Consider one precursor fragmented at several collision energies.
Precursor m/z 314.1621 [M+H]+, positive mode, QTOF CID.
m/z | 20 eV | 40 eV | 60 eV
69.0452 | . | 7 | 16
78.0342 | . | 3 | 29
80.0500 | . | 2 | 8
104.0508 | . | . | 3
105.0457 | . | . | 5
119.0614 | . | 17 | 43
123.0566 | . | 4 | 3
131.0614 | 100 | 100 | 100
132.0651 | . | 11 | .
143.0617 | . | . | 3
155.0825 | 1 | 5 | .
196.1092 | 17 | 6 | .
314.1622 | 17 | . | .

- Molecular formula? C16H19N5O2
- Name: 5-[(2R,4R)-1-({imidazo[1,2-a]pyridin-3-yl}methyl)-4-methoxypyrrolidin-2-yl]-3-methyl-1,2,4-oxadiazole
- Suggested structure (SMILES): n1c(C)noc1C1CC(OC)CN1Cc1cnc2ccccn12
